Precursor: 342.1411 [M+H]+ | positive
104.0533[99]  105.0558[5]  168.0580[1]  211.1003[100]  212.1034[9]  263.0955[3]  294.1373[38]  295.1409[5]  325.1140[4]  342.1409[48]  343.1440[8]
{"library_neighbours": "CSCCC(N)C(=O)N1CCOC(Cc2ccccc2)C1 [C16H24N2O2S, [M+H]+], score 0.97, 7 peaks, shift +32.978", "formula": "C16H24ClN3OS", "precursor_ion": "C16H25ClN3OS+", "fragments": "325.1140 C16H22ClN2OS+, 294.1373 C15H21ClN3O+, 211.1003 C11H16ClN2+, 104.0533 C4H10NS+", "smiles": "CSCCC(N)C(=O)N1CCN(c2cc(Cl)ccc2C)CC1", "instrument": "Bruker timsTOF Pro 2", "collision_energy": "20 eV"}
